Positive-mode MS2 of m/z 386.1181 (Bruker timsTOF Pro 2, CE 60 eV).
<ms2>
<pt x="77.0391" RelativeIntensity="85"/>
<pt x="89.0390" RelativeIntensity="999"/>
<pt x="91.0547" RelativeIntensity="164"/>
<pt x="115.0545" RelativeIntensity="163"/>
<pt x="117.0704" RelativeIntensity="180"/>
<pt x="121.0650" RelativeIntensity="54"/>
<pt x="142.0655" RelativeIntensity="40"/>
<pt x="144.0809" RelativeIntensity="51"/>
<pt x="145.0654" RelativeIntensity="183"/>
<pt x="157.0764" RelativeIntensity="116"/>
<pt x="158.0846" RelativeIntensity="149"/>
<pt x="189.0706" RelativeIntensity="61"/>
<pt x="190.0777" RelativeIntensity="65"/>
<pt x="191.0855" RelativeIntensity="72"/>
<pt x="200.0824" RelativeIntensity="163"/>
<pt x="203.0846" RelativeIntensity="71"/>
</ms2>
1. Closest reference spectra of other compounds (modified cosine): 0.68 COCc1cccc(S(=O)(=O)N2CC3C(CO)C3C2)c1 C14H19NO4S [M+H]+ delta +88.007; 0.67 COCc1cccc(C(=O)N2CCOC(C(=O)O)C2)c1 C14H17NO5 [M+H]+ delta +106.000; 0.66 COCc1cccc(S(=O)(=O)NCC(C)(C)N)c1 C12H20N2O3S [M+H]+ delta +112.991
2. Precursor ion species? [M+H]+
3. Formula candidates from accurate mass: C19H19N3O4S (+3.1 ppm), C16H20F5NO2S (-6.9 ppm), C21H20ClNO4 (+7.1 ppm), C15H21FN5O2PS (-7.6 ppm); 136 CHNOPSFCl formulas within 10 ppm
4. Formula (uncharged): C19H19N3O4S
5. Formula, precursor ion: C19H20N3O4S+
6. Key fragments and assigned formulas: 200.0824 C11H10N3O+, 117.0704 C9H9+, 115.0545 C9H7+, 91.0547 C7H7+, 89.0390 C7H5+
7. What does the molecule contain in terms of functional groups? methoxy, sulfonamide, benzene ring
8. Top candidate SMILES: COCc1cccc(S(=O)(=O)Nc2nnc(-c3ccc4c(c3)CCC4)o2)c1
